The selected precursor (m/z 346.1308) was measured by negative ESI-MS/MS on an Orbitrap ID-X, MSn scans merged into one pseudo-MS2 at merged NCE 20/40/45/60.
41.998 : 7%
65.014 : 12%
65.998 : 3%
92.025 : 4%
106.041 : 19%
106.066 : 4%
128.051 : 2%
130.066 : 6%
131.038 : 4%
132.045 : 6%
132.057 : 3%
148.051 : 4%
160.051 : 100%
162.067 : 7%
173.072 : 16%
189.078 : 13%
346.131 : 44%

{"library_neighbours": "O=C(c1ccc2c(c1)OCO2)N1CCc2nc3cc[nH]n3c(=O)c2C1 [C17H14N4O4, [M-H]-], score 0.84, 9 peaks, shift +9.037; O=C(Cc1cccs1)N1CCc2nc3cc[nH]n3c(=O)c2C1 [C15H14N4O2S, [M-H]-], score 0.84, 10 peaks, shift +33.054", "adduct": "[M-H]-", "candidate_formulas": "C11H27ClFN5S2 (+0.1 ppm), C19H17N5O2 (-0.4 ppm), C12H27Cl2N3O4 (+0.6 ppm), C14H17F4N5O (+3.3 ppm); 32 CHNOPSFCl formulas within 5 ppm", "formula": "C19H17N5O2", "fragments": "189.078 C9H9N4O-, 173.072 C10H9N2O-, 162.067 C8H8N3O-, 160.051 C8H6N3O-, 148.051 C7H6N3O-, 130.066 C9H8N-, 106.041 C5H4N3-, 41.998 CNO-", "diagnostic_ions": "41.998 = cyanate", "smiles": "O=C(Cc1c[nH]c2ccccc12)N1CCc2nc3cc[nH]n3c(=O)c2C1"}
